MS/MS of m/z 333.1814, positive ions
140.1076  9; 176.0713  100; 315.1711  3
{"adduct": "[M+H]+", "candidate_formulas": "C9H26FN6O4P (+1.2 ppm), C18H24N2O4 (+1.6 ppm), C19H20N6 (-2.5 ppm); 34 CHNOPSFCl formulas within 10 ppm", "formula": "C18H24N2O4", "neutral_losses": "H2O (water) to 315.1711", "smiles": "CC(NC(=O)CC1(O)CCCCC1)c1ccc2c(c1)NC(=O)CO2", "instrument": "Bruker timsTOF Pro 2", "collision_energy": "20 eV", "ccs": "186.2"}
